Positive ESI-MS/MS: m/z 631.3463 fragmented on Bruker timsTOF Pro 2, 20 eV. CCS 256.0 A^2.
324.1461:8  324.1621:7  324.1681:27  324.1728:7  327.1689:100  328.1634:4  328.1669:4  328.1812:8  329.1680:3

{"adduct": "[2M+Na]+", "formula": "C17H24N2O3", "precursor_ion": "C34H48N4NaO6+", "fragments": "327.1689 C17H24N2NaO3+"}
